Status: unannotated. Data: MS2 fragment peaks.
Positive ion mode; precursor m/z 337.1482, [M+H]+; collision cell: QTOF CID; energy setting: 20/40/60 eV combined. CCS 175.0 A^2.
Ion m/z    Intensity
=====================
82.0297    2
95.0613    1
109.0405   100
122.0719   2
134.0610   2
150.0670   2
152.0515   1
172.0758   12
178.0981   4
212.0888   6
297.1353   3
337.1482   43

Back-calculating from [M+H]+, 337.1482 - 1.0073 yields a neutral mass of 336.1409 Da.
52 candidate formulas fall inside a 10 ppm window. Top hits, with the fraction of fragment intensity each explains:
C16H18F2N4O2 +3.4 ppm, 98%
C8H22F2N6O4S +5.3 ppm, 100%
C15H20N4O5 -7.3 ppm, 99%
Equal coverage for C16H18F2N4O2 and C8H22F2N6O4S in the MS/MS; the formula we report is C16H18F2N4O2 (+3.4 ppm, RDBE 9).
Fragment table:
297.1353 C16H17N4O2+, loss of F2H2
212.0888 C11H12F2NO+, loss of C5H7N3O
172.0758 C11H10NO+, loss of C5H9F2N3O
Answer: C16H18F2N4O2, Cn1cc(C(=O)NC2CCN(c3ccccc3OC(F)F)C2)cn1
